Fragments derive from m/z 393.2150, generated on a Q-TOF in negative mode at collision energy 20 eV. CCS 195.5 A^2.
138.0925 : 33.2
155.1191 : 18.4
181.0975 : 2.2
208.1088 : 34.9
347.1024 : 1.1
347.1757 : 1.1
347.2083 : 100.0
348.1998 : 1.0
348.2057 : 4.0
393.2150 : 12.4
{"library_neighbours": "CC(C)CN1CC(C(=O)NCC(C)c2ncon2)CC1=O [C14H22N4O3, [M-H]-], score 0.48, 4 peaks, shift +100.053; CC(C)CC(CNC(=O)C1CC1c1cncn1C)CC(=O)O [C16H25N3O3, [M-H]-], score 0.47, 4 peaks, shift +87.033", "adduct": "[M+HCOO]-", "formula": "C18H28N4O3", "precursor_ion": "C19H29N4O5-", "fragments": "347.2083 C18H27N4O3-, 208.1088 C10H14N3O2-, 155.1191 C8H15N2O-, 138.0925 C8H12NO-", "smiles": "COc1c(C)cnc(CNC(=O)NCCC(=O)NC2CCCC2)c1C"}
